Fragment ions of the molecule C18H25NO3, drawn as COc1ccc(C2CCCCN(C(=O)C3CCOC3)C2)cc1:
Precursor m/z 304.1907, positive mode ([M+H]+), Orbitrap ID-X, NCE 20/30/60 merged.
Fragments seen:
intense, > 30 %: 121.0644 [C8H9O+]; 206.1538 [C13H20NO+]; 304.1905 [C18H26NO3+]
moderate, 5–30 %: 43.0540 [C3H7+]; 71.0488 [C4H7O+]; 81.0695 [C6H9+]; 98.0961 [C6H12N+]; 99.0438 [C5H7O2+]; 128.0704 [C6H10NO2+]; 133.1010 [C10H13+]; 147.0800 [C10H11O+]; 189.1272 [C13H17O+]; 196.1330 [C11H18NO2+]
faint, ≤ 5 %: 41.0384 [C3H5+]; 91.0538 [C7H7+]
